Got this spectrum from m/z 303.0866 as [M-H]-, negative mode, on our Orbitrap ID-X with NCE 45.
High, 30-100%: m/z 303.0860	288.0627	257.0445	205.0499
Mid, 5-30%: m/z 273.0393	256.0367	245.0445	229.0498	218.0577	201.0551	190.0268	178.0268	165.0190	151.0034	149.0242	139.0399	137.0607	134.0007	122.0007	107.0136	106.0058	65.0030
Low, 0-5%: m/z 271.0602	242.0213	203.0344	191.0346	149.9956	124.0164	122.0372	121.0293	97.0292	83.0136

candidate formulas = C9H13FN6O5 (+2.4 ppm), C16H16O6 (-2.7 ppm), C12H12F4N4O (-2.8 ppm), C10H21ClO8 (+4.5 ppm), C12H18ClFN4S (+4.6 ppm); 25 CHNOPSFCl formulas within 5 ppm
formula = C16H16O6
class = Organoheterocyclic compounds / Benzofurans
smiles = COC1=CC(=O)CC(C)C12Oc1cc(OC)cc(O)c1C2=O
name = 4-Hydroxy-2',6-dimethoxy-6'-methyl-3H,4'H-spiro[1-benzofuran-2,1'-cyclohex[2]ene]-3,4'-dione
